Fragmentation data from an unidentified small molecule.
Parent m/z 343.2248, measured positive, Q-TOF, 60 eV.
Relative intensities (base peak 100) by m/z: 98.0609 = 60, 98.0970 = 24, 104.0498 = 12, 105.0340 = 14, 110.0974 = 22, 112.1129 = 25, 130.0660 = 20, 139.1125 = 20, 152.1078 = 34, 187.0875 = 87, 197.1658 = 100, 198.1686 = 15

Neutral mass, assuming [M+H]+: 343.2248 - 1.0073 = 342.2175 Da.
26 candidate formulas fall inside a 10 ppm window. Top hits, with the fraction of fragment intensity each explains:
C15H27FN6O2 -1.3 ppm, 72%
C18H26N6O +2.1 ppm, 97%
C16H31N4O2P -2.7 ppm, 72%
The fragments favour C18H26N6O (+2.1 ppm; RDBE 9).
Fragments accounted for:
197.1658 C11H21N2O+, loss of C7H6N4
152.1078 C9H14NO+, loss of C9H13N5
139.1125 C9H15O+, loss of C9H12N6
112.1129 C7H14N+, loss of C11H13N5O
110.0974 C7H12N+, loss of C11H15N5O
105.0340 C7H5O+, loss of C11H22N6
104.0498 C7H6N+, loss of C11H21N5O
98.0970 C6H12N+, loss of C12H15N5O
98.0609 C5H8NO+, loss of C13H19N5
ID: CC1CN(C(=O)CCCn2nnc(-c3ccccc3)n2)CC1(C)CN  FORMULA: C18H26N6O
Isomers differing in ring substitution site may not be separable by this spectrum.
